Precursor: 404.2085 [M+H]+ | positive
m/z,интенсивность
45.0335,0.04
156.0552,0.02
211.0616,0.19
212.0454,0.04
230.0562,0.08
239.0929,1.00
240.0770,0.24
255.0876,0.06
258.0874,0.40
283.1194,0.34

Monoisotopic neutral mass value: 403.2008. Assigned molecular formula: C23H25N5O2. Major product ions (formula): 283.1194 C15H15N4O2+, 255.0876 C13H11N4O2+, 240.0770 C13H10N3O2+, 239.0929 C13H11N4O+, 211.0616 C11H7N4O+. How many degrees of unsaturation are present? 14. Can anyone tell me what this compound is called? 5-ETHYL-N-{2-[ETHYL(PHENYL)AMINO]ETHYL}-4-OXO-4H,5H-PYRAZOLO[1,5-A]QUINOXALINE-2-CARBOXAMIDE. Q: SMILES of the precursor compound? c12ccccc1n1nc(C(=O)NCCN(CC)c3ccccc3)cc1c(=O)n2CC. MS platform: Orbitrap ID-X. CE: 60% (normalized).
